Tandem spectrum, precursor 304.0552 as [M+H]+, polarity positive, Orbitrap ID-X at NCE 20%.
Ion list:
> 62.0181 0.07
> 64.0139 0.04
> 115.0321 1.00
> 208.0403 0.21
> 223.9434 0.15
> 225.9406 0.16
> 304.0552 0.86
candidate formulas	C14H10FN3O2S (+0.5 ppm), C11H14ClF4NS (+2.5 ppm), C11H11F2N3O3S (-3.3 ppm), C11H8F3N3O4 (+4.1 ppm); 27 CHNOPSFCl formulas within 5 ppm
formula	C14H10FN3O2S
fragments	115.0321 C4H7N2S+
smiles	Cc1cnc(NC(=O)c2c[nH]c3c(F)cccc3c2=O)s1
